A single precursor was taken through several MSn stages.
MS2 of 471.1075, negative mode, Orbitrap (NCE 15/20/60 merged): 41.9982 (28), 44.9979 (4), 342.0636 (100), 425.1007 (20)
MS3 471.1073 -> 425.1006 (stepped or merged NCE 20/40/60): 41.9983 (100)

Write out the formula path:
C22H20ClN4O6- -(CH2O2)-> C21H18ClN4O4-
Adduct: [M+HCOO]-
Formula: C21H19ClN4O4
Class: Organoheterocyclic compounds > Quinolines and derivatives > Quinoline carboxamides
Name: Lenvatinib
Smiles: c1cnc2cc(OC)c(C(N)=O)cc2c1Oc1ccc(NC(=O)NC2CC2)c(Cl)c1
